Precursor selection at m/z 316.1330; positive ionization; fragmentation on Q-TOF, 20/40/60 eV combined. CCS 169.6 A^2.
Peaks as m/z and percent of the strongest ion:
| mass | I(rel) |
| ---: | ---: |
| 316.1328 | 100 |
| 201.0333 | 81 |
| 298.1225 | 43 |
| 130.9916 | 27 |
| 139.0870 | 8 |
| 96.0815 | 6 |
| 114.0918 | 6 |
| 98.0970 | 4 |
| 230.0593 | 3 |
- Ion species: [M+H]+
- Give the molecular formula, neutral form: C13H21N3O4S
- Structure, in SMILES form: CC1CN(S(=O)(=O)c2cnn(C3CCOC3)c2)CC1CO
